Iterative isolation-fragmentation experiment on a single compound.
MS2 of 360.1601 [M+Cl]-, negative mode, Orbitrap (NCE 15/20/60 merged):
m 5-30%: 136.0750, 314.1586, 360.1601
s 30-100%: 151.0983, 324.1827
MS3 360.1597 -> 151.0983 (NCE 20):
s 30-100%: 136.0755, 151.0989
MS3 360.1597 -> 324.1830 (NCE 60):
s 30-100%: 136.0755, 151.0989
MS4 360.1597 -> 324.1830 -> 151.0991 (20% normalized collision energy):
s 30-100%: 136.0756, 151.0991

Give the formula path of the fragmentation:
C18H23ClN5O- -(C11H12ClNO)-> C7H11N4-
C18H23ClN5O- -(ClH)-> C18H22N5O- -(C11H11NO)-> C7H11N4-
{"formula": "C18H23N5O", "smiles": "Cc1cc(NC(=O)NC2Cc3ccccc3C2C)c(N(C)C)nn1"}
